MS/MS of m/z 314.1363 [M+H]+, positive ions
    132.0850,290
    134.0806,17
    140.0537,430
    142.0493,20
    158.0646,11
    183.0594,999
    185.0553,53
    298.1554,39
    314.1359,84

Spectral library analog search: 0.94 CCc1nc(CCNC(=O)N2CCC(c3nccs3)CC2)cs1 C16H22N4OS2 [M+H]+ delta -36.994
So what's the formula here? C14H23N3OS2
Proposed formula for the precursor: C14H24N3OS2+
Peak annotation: 183.0594 C8H11N2OS+, 140.0537 C7H10NS+, 132.0850 C6H14NS+
Output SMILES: CCc1cnc(C(C)NC(=O)N2CCSC(C)(C)C2)s1
MS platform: Bruker timsTOF Pro 2
Collision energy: 20 eV
Collision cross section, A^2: 175.2
